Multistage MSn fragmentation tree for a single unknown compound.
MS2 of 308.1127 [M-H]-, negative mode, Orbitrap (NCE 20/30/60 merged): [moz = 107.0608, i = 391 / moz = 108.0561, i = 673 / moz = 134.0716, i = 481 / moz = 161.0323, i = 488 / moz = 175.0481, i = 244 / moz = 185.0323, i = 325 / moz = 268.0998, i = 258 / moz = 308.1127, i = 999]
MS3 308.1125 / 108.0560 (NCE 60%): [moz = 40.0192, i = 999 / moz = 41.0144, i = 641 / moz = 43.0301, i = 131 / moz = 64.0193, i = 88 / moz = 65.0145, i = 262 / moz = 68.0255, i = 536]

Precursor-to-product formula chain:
C14H13F3N5-, minus C9H7F3N2 gives C5H6N3-
formula: C14H14F3N5
name: 6-methyl-N-{1-[4-(trifluoromethyl)pyridin-2-yl]azetidin-3-yl}pyrimidin-4-amine
smiles: Cc1cc(NC2CN(c3cc(C(F)(F)F)ccn3)C2)ncn1
